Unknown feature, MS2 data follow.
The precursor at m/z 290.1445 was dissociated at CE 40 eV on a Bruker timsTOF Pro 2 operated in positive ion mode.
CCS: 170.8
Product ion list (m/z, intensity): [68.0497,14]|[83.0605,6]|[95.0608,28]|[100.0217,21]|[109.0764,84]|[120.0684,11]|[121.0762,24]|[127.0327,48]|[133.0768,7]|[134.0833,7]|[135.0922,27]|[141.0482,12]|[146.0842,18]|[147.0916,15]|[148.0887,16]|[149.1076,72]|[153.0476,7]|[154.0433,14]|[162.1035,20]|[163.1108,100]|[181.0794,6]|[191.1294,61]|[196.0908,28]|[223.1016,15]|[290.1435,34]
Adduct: [M+H]+
Formula: C14H19N5S
Smiles: Cc1cc(C2CCN(c3nc(C4CC4)ns3)CC2)[nH]n1
